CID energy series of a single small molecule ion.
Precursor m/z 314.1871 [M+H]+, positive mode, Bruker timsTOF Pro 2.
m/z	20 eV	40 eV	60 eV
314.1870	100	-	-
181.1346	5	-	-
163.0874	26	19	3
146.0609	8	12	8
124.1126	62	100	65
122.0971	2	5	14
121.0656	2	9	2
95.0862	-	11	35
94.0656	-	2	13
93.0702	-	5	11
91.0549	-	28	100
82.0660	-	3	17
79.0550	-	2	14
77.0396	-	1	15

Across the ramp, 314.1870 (C18H24N3O2+) is the base peak at the low end and 91.0549 (C7H7+) at the high end.
Formula: C18H23N3O2
Smiles: c1ccc(C)c(OCc2noc(C34CCCCC3NCC4)n2)c1
Name: rac-(3aR,7aS)-3a-{3-[(2-methylphenoxy)methyl]-1,2,4-oxadiazol-5-yl}-octahydro-1H-indole
